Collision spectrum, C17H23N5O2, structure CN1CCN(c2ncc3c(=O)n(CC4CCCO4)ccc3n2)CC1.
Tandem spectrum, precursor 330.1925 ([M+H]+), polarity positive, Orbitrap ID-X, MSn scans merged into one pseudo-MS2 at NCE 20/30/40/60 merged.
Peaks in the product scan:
big peaks | 189.0771 273.1345 330.1925
mid-size peaks | 43.0179 118.0399 148.0505 162.0662
small peaks | 121.0396 146.0349 147.0553 164.0455
